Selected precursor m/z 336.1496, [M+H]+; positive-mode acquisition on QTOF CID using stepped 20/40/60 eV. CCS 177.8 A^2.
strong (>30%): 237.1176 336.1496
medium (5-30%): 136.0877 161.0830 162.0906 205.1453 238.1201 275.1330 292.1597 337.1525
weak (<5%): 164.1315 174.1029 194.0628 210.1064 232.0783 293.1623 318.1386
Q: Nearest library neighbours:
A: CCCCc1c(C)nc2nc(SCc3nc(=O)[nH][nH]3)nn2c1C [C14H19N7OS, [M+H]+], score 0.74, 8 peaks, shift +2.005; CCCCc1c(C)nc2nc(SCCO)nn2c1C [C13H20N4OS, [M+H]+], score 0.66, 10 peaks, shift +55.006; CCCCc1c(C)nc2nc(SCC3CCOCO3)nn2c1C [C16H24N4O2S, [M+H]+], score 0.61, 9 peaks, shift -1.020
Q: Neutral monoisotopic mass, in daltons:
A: 335.1416
Q: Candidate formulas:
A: C15H21N5O2S (+2.2 ppm), C9H24Cl2FN7O (+5.9 ppm), C8H24ClFN7O2P (+6.4 ppm), C17H19F2N3O2 (-6.6 ppm); 48 CHNOPSFCl formulas within 10 ppm
Q: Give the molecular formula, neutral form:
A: C15H21N5O2S
Q: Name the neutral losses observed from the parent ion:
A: H2O (water) to 318.1386; CO2 (carbon dioxide) to 292.1597
Q: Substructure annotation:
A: carbamate, thioether, pyrimidine
Q: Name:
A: 5-[({6-butyl-5,7-dimethyl-[1,2,4]triazolo[1,5-a]pyrimidin-2-yl}sulfanyl)methyl]-1,3-oxazolidin-2-one
Q: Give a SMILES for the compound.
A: CCCCc1c(C)nc2nc(SCC3CNC(=O)O3)nn2c1C
